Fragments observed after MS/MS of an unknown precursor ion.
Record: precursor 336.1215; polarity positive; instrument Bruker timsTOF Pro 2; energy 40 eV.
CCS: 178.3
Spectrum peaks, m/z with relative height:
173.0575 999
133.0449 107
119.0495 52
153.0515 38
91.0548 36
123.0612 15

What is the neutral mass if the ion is [M+H]+? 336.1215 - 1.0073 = 335.1142 Da.
Elemental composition C18H16F3NO2 (+2.7 ppm, RDBE 10), picked from 69 formulas within 10 ppm.
With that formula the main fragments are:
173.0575 C9H8F3+, loss of C9H9NO2
153.0515 C9H7F2+, loss of C9H10FNO2
133.0449 C9H6F+, loss of C9H11F2NO2
119.0495 C8H7O+, loss of C10H10F3NO
91.0548 C7H7+, loss of C11H10F3NO2; benzyl/tropylium
Portions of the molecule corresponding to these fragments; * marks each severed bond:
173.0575 *Cc1ccc(C(F)(F)F)cc1C
119.0495 *C1COc2ccccc21
91.0548 *c1ccc(*)c(C)c1
The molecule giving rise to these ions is Cc1cc(C(F)(F)F)ccc1CNC(=O)C1COc2ccccc21 (C18H16F3NO2).
